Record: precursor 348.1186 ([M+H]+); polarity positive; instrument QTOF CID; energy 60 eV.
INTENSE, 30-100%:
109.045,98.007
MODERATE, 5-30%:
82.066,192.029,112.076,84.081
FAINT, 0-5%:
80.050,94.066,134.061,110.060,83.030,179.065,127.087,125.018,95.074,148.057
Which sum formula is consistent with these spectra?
C17H18FN3O2S
Candidate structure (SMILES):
NC(=O)C1CCN(C(=O)c2cnc(Cc3ccc(F)cc3)s2)CC1
